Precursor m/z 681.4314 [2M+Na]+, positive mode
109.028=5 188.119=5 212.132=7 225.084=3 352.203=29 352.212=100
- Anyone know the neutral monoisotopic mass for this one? 329.2216
- Which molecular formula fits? C18H27N5O
- Anyone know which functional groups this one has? urea; pyridine; pyrazole
- Output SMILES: CC(C)(C)c1cc(NC(=O)NCc2cccnc2)n(C(C)(C)C)n1
- Which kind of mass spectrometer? Bruker timsTOF Pro 2
- Collision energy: 20/40/60 eV combined
- Collision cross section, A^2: 258.8
